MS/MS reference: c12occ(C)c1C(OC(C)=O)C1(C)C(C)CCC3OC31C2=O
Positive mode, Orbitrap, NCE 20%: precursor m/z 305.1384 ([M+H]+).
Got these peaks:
Intense (over 30%)	85.0647 [C5H9O+]	199.1120 [C14H15O+]	217.1226 [C14H17O2+]	227.1069 [C15H15O2+]	245.1174 [C15H17O3+]
Moderate (5 to 30%)	135.0805 [C9H11O+]	159.0806 [C11H11O+]	175.0756 [C11H11O2+]	203.1068 [C13H15O2+]	212.0834 [C14H12O2+]	263.1278 [C15H19O4+]	305.1386 [C17H21O5+]
